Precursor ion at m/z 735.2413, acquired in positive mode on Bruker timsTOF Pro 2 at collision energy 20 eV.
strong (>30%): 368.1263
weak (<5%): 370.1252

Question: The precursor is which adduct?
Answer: [2M+H]+
Question: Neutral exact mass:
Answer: 367.1187
Question: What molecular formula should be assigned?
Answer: C18H22ClNO5
Question: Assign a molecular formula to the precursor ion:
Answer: C36H45Cl2N2O10+
